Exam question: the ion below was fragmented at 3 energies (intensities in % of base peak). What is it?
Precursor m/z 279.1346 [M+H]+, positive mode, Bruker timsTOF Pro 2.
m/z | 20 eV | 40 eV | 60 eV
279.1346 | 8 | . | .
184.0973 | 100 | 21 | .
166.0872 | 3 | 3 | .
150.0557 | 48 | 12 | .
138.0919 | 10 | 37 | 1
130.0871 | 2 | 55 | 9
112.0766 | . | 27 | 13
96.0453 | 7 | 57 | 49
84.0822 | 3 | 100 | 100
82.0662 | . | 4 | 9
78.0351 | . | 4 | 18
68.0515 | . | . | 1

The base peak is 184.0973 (C9H14NO3+) when the collision energy is low and 84.0822 (C5H10N+) when it is high.
What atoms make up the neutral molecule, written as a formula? C14H18N2O4. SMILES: CC1(C(=O)O)CCN(C(=O)CCn2ccccc2=O)C1. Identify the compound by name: 3-methyl-1-[3-(2-oxo-1,2-dihydropyridin-1-yl)propanoyl]pyrrolidine-3-carboxylic acid.
